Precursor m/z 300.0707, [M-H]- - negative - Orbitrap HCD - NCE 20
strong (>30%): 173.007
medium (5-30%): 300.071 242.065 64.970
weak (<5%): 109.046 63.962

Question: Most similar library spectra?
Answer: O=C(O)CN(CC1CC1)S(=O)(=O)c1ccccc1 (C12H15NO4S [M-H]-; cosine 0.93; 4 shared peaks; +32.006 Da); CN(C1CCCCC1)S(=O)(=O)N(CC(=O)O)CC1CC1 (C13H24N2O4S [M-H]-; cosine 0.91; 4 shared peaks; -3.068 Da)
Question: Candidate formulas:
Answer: C9H21ClN3O2PS (-0.3 ppm), C13H16FNO4S (-1.4 ppm), C7H17FN5O3PS (+2.0 ppm), C11H22Cl2NO2P (+4.8 ppm); 18 CHNOPSFCl formulas within 5 ppm
Question: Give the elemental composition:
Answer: C13H16FNO4S
Question: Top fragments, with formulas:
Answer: 242.065 C11H13FNO2S-, 64.970 HO2S-
Question: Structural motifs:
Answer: carboxylic acid, sulfonamide, benzene ring, aryl fluoride
Question: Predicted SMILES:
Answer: Cc1ccc(F)cc1S(=O)(=O)N(CC(=O)O)CC1CC1
Question: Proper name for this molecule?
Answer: 2-[N-(cyclopropylmethyl)-5-fluoro-2-methylbenzenesulfonamido]acetic acid
